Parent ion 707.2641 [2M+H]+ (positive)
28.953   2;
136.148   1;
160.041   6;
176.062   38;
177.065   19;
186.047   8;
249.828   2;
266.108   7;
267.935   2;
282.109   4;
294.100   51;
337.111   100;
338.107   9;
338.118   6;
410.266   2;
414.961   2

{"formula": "C18H16FN5O2", "precursor_ion": "C36H33F2N10O4+", "fragments": "266.108 C16H13FN3+, 186.047 C10H5FN3+, 176.062 C9H7FN3+", "rdbe": "13", "groups": "amide, urea, benzene ring, pyrazole, aryl fluoride", "smiles": "NC(=O)NCc1ccc(C(=O)Nc2c[nH]nc2-c2ccccc2F)cc1", "instrument": "Bruker timsTOF Pro 2", "collision_energy": "60 eV", "ccs": "259.8"}
